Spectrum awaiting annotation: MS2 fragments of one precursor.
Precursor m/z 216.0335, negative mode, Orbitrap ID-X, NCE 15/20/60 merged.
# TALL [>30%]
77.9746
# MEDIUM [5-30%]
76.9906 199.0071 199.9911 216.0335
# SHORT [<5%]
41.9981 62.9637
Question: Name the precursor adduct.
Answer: [M-H]-
Question: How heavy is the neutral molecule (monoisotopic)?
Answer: 217.0416
Question: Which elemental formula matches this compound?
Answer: C7H9FN3O2P
Question: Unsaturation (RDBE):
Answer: 5
Question: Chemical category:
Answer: Benzene and substituted derivatives / Benzoic acids and derivatives
Question: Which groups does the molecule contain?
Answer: amide; benzene ring; aryl fluoride
Question: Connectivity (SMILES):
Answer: NP(N)(=O)NC(=O)c1ccc(F)cc1
Question: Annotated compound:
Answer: Flurofamide
